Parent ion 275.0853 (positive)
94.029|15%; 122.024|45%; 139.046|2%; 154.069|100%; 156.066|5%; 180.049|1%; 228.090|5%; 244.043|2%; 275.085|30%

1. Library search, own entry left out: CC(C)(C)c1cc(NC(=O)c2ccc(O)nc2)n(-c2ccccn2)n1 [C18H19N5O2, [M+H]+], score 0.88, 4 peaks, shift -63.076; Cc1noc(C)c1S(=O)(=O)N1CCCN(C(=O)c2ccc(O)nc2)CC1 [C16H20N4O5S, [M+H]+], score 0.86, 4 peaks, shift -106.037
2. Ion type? [M+H]+
3. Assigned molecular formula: C14H14N2O2S
4. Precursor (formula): C14H15N2O2S+
5. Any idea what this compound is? 3-hydroxy-N-methyl-N-[3-(methylsulfanyl)phenyl]pyridine-2-carboxamide
6. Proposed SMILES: CSc1cccc(N(C)C(=O)c2ncccc2O)c1
7. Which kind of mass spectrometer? Bruker timsTOF Pro 2
8. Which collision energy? 20 eV
9. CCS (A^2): 157.7
